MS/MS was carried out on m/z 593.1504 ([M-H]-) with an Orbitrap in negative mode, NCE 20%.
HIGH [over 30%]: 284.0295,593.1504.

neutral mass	594.1585
candidate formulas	C18H27ClF4N8O8 (0.0 ppm), C27H30O15 (-1.3 ppm), C25H35Cl2F2N4O2PS (+2.2 ppm), C18H38ClF2N2O11PS (-2.3 ppm), C34H33Cl2FO2S (+2.4 ppm); 454 CHNOPSFCl formulas within 5 ppm
formula	C27H30O15
